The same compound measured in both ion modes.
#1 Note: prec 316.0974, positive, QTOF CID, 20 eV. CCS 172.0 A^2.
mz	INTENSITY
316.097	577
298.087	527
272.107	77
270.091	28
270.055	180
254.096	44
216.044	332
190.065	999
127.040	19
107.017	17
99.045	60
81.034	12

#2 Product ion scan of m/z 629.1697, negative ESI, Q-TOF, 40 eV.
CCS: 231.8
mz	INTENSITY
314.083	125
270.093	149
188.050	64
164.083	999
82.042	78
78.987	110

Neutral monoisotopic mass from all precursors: 315.0901 from 316.0974 as [M+H]+; 315.0885 from 629.1697 as [2M-H]-.
formula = C12H17N3O5S
fragments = from the [M+H]+ precursor, 298.087 C12H16N3O4S+, 272.107 C11H18N3O3S+, 270.055 C10H12N3O4S+, 216.044 C7H10N3O3S+, 190.065 C6H12N3O2S+
smiles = CS(=O)(=O)CCn1ccc(NC(=O)C2(C(=O)O)CCC2)n1
